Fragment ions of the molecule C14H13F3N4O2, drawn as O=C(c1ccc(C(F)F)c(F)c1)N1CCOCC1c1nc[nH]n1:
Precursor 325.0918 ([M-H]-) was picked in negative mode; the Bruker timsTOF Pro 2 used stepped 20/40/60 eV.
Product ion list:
82.042 44
108.021 13 C4H2N3O-
110.036 81 C4H4N3O-
125.021 5 C7H3F2-
145.027 18 C7H4F3-
189.017 24
214.050 3 C10H7F3NO-
266.054 3 C12H7F3N3O-
295.082 2 C13H10F3N4O-
325.092 100 C14H12F3N4O2-
CCS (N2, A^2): 170.3
